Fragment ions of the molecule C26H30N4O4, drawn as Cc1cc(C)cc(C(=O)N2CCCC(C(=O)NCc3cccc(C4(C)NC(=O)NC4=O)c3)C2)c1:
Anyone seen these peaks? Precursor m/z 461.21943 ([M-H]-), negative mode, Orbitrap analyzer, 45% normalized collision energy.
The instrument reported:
strong (>30%): 41.99806 [CNO-] 158.06049 [C10H8NO-] 175.08700 [C10H11N2O-] 216.13857 [C14H18NO-] 259.14447 [C15H19N2O2-]
medium (5-30%): 148.07610 [C9H10NO-] 188.10719 [C12H14NO-] 229.13409 [C14H17N2O-] 257.12897 [C15H17N2O2-] 349.19164 [C22H25N2O2-] 390.21860 [C24H28N3O2-] 418.21356 [C25H28N3O3-]
weak (<5%): 98.06068 [C5H8NO-] 110.06067 [C6H8NO-] 174.09168 [C11H12NO-] 269.12885 [C16H17N2O2-]
